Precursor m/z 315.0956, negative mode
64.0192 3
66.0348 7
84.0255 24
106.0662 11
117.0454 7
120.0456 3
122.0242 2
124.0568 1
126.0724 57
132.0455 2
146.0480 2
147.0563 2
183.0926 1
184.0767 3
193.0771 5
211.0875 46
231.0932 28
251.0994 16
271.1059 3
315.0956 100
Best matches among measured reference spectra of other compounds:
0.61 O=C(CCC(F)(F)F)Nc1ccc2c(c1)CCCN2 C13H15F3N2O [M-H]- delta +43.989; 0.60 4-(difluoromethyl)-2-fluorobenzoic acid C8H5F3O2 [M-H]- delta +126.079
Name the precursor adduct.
[M-H]-
Possible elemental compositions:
C19H18ClFO (-0.5 ppm), C20H16N2S (-1.7 ppm), C14H15F3N2O3 (-1.9 ppm); 32 CHNOPSFCl formulas within 5 ppm
Formula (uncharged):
C14H15F3N2O3
Precursor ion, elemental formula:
C14H14F3N2O3-
Peak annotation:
251.0994 C13H13F2N2O-; 231.0932 C13H12FN2O-; 211.0875 C13H11N2O-; 126.0724 C7H9FN-; 106.0662 C7H8N-
The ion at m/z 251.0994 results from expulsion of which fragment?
CHFO2
Functional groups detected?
carboxylic acid; amide; pyridine; pyrrolidine; trifluoromethyl
Give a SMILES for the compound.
CC1(C)C(C(F)(F)F)CCN1C(=O)c1ccnc(C(=O)O)c1
MS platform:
Orbitrap ID-X, MSn scans merged into one pseudo-MS2
Which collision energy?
NCE 20/30/40/60 merged
